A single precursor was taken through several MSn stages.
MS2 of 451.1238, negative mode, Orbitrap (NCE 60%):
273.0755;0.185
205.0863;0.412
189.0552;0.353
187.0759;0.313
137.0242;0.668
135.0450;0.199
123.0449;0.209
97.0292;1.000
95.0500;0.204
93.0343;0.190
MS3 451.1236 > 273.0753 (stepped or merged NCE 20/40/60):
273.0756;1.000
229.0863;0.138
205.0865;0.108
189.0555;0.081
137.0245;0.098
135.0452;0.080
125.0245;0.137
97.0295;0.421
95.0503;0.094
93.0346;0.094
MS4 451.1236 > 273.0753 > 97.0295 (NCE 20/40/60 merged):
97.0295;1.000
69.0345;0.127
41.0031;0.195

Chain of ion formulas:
C21H23O11- -(C6H10O6)-> C15H13O5- -(C10H8O3)-> C5H5O2-
ADDUCT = [M+HCOO]-
FORMULA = C20H22O9
CLASS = Phenylpropanoids and polyketides > Flavonoids > Flavonoid glycosides
SMILES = C1c2c(O)cc(OC3OC(CO)C(O)C3O)cc2OC(c2ccc(O)cc2)C1O
